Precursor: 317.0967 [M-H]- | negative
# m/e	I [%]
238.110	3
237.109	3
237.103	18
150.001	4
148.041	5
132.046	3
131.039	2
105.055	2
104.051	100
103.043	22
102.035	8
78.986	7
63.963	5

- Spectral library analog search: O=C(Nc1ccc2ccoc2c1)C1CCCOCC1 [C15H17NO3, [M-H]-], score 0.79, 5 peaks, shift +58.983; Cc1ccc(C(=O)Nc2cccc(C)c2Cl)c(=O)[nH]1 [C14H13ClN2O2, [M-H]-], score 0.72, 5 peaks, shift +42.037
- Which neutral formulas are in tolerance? C16H18N2O3S (+0.5 ppm), C9H24ClN4O2PS (-2.0 ppm), C16H16ClFN4 (-2.4 ppm), C11H25Cl2N2O2P (+2.8 ppm), C17H11FN6 (+3.3 ppm); 64 CHNOPSFCl formulas within 10 ppm
- What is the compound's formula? C16H18N2O3S
- Exercise: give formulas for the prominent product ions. 237.103 C15H13N2O-; 104.051 C7H6N-; 103.043 C7H5N-
- Which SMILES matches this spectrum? Cc1ccc(NC(=O)c2cccc(CN)c2)cc1S(C)(=O)=O
- Instrument: Bruker timsTOF Pro 2
- Energy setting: 60 eV
- CCS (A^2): 181.5
